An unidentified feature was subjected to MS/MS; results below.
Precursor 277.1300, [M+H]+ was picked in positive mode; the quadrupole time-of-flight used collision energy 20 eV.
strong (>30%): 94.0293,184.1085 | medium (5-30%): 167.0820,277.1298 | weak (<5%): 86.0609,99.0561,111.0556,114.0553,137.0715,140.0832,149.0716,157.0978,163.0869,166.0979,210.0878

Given [M+H]+, one obtains M = 277.1300 - 1.0073 = 276.1227 Da.
Of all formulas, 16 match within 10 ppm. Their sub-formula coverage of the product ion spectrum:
C13H16N4O3 +1.7 ppm, 99%
C10H17FN4O4 -2.4 ppm, 95%
C8H17ClN8O +4.8 ppm, 94%
Most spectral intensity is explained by C13H16N4O3; it sits at +1.7 ppm with RDBE 8.
Fragment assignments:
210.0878 C9H12N3O3+, loss of C4H5N
184.1085 C8H14N3O2+, loss of C5H3NO
167.0820 C8H11N2O2+, loss of C5H6N2O
157.0978 C7H13N2O2+, loss of C6H4N2O
94.0293 C5H4NO+, loss of C8H13N3O2
Here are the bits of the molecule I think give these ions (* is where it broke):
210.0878 *C(=O)NC1COCC1Oc1cnn(C)c1
184.1085 *NC1COCC1Oc1cnn(C)c1
167.0820 *C1COCC1Oc1cnn(C)c1
157.0978 *COCC(*)Oc1cnn(C)c1
The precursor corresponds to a C13H16N4O3 species with structure Cn1cc(OC2COCC2NC(=O)c2ccc[nH]2)cn1.
